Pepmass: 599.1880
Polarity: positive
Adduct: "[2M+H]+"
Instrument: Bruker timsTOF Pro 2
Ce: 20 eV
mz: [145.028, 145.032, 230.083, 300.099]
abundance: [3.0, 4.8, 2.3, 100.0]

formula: C15H13N3O4
precursor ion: C30H27N6O8+
smiles: O=C(c1coc2ccccc12)N1CCOCC1c1ncon1
name: 4-(1-benzofuran-3-carbonyl)-3-(1,2,4-oxadiazol-3-yl)morpholine
